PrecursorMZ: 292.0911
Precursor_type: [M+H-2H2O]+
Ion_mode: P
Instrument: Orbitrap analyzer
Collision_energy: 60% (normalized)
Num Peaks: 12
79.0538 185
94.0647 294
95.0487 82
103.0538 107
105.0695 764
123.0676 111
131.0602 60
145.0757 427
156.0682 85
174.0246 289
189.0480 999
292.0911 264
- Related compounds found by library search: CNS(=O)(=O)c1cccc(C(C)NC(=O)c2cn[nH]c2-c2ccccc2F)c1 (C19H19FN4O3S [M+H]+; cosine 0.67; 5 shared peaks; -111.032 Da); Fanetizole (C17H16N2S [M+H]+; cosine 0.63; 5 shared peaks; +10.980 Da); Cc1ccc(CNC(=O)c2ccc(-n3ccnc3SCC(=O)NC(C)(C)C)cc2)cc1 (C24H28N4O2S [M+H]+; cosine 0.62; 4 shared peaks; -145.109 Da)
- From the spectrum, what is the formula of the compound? C17H17N3O2S
- For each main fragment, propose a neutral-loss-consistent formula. 189.0480 C10H9N2S+, 174.0246 C9H6N2S+, 94.0647 C6H8N+
- Which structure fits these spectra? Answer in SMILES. Cn1cccc1C(O)CNC(=O)c1csc(-c2ccccc2)n1
